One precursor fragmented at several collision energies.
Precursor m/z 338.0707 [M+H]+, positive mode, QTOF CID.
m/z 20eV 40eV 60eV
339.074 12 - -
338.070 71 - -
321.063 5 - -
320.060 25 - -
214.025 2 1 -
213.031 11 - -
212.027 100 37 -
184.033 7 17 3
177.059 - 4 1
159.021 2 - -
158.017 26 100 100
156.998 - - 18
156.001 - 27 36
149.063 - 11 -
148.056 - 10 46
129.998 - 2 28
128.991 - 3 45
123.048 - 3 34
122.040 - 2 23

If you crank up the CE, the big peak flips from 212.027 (C10H8ClFNO+) to 158.017 (C7H6ClFN+).
Fragment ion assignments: 320.060 C15H12ClFN3O2+, 212.027 C10H8ClFNO+, 184.033 C9H8ClFN+, 158.017 C7H6ClFN+, 156.001 C7H4ClFN+, 149.063 C9H8FN+, 148.056 C9H7FN+, 129.998 C6H4ClF+. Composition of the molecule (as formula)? C15H13ClFN3O3. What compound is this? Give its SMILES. Cc1cc(C(=O)NC2CCN(c3ccc(F)c(Cl)c3)C2=O)on1.
